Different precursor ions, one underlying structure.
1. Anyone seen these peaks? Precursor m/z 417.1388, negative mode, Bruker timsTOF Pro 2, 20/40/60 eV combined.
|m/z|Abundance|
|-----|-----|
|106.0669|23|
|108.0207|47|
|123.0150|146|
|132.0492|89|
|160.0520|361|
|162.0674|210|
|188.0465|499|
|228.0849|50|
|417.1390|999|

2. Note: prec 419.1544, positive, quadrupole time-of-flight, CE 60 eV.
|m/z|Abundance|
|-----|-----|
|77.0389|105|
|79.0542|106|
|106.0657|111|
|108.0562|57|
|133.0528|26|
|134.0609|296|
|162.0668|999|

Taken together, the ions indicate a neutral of 418.1461 from 417.1388 as [M-H]-; 418.1471 from 419.1544 as [M+H]+.
Formula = C23H22N4O2S
Fragments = from the [M+H]+ precursor, 162.0668 C8H8N3O+, 134.0609 C8H8NO+, 106.0657 C7H8N+, 79.0542 C6H7+, 77.0389 C6H5+
Smiles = Cc1ccc(Sc2ccc(NC(=O)Cc3c(C)[nH]c4ccnn4c3=O)cc2)c(C)c1
